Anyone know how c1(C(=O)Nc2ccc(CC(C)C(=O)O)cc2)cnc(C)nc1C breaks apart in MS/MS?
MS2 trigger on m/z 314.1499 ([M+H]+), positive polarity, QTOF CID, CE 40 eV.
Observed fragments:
ions = {135.0558: (100, "C7H7N2O+"), 94.0293: 23, 107.0612: (13, "C6H7N2+"), 106.0656: (10, "C7H8N+"), 183.0684: 10, 200.0948: 9, 256.0974: 8, 199.0874: 5, 241.1208: 4, 240.1137: (4, "C14H14N3O+"), 80.0503: 4, 273.1244: 3, 109.0761: (3, "C6H9N2+"), 107.0497: 3, 134.0970: (2, "C9H12N+")}
